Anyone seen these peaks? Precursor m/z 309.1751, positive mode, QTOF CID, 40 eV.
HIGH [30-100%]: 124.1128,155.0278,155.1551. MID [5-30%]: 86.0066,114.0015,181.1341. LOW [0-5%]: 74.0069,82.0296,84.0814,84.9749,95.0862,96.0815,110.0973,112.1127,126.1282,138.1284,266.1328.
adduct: [M+H]+
neutral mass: 308.1671
precursor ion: C15H25N4OS+
fragments: 181.1341 C10H17N2O+; 155.1551 C9H19N2+; 155.0278 C6H7N2OS+; 138.1284 C9H16N+; 126.1282 C8H16N+; 124.1128 C8H14N+; 112.1127 C7H14N+; 110.0973 C7H12N+
formula: C15H24N4OS
rdbe: 6
groups: amide; tertiary amine; aniline nitrogen; pyrrolidine
smiles: C1(C2CCCN2C(=O)c2c(C)nsc2NC)CCCN1C
